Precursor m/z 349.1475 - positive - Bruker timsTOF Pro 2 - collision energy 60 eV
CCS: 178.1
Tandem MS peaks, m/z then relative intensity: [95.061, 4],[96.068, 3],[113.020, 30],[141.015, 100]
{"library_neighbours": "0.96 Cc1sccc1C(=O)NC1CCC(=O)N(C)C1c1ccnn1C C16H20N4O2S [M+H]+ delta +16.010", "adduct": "[M+H]+", "neutral_mass": "348.1398", "candidate_formulas": "C19H22ClFN2O (-0.7 ppm), C17H18F2N4O2 (+1.3 ppm), C12H16N10O3 (-1.3 ppm), C10H23F3N6S2 (+7.0 ppm), C15H26ClN2O3P (+9.4 ppm); 74 CHNOPSFCl formulas within 10 ppm", "formula": "C17H18F2N4O2", "smiles": "CN1C(=O)CCC(NC(=O)c2c(F)cccc2F)C1c1ccnn1C"}
